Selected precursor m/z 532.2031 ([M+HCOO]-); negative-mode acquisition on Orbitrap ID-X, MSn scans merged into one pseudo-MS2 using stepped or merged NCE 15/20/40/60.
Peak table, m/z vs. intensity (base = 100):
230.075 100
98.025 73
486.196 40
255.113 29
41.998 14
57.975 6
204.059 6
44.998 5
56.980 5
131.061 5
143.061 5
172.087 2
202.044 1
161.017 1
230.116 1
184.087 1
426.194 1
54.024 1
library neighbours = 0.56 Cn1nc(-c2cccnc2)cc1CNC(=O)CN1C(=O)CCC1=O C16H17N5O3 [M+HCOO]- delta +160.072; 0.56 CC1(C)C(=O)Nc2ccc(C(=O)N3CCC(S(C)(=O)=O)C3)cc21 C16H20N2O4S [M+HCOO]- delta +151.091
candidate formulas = C27H29N5O2S (+1.4 ppm), C18H36Cl2FN7OS (-2.9 ppm), C17H35FN5O6PS (+4.0 ppm); 112 CHNOPSFCl formulas within 5 ppm
formula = C27H29N5O2S
smiles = Cc1ccc2[nH]cc(CCNC(=O)CCC(=O)N3CCSc4c3c(C)nn4-c3ccccc3)c2c1
